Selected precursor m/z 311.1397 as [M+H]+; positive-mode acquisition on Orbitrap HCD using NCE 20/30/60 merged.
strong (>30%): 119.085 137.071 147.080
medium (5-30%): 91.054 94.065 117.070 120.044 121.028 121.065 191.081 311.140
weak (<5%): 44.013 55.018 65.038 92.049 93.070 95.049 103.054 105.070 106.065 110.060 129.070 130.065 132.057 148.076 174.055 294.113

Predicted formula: C18H18N2O3. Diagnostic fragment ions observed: 91.054 = benzyl/tropylium. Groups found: amide; benzene ring. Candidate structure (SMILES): Cc1ccc2c(c1)CCC(C(=O)Nc1ccc(C(N)=O)cc1)O2.
